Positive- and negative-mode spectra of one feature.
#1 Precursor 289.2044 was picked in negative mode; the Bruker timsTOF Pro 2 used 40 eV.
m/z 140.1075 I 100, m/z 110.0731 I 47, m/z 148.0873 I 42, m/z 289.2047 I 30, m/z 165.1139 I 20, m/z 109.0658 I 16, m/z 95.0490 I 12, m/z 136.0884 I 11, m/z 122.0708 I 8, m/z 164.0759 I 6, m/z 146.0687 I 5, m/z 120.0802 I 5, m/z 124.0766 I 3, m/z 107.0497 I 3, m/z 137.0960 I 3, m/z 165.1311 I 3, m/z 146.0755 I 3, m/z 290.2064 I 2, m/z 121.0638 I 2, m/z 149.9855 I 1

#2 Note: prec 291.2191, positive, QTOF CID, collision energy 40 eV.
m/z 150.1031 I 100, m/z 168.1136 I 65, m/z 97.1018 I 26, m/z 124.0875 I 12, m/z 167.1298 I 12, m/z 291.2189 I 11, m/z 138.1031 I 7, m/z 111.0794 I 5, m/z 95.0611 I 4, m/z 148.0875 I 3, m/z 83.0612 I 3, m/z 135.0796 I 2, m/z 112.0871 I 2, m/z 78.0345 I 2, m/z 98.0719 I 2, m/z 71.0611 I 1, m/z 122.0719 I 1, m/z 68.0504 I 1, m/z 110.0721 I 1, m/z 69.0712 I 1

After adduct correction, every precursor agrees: 290.2117 from 289.2044 as [M-H]-, 290.2118 from 291.2191 as [M+H]+.
{"formula": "C16H26N4O", "fragments": "from the [M-H]- precursor, 136.0884 C7H10N3-, 124.0766 C7H10NO-, 110.0731 C5H8N3-, 109.0658 C7H9O-, 107.0497 C7H7O-", "smiles": "CCc1nc2n(n1)CC(NC(=O)C1CCCCC1C)CC2"}
